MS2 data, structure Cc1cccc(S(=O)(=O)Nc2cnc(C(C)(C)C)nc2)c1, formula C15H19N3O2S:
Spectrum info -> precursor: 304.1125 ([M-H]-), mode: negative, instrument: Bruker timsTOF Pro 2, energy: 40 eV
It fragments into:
{"peaks": {"91.055": [3, "C7H7-"],"107.049": 6,"149.096": 4,"150.104": [30, "C8H12N3-"],"155.017": [87, "C7H7O2S-"],"224.119": 22,"225.127": 16,"238.135": 9,"240.150": 23,"274.066": [5, "C13H12N3O2S-"],"288.081": [100, "C14H14N3O2S-"],"304.112": [77, "C15H18N3O2S-"]}}
